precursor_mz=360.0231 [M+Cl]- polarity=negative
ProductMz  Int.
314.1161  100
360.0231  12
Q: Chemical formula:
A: C12H16BrN5O
Q: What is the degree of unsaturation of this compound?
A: 7
Q: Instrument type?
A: Orbitrap ID-X
Q: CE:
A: NCE 15%
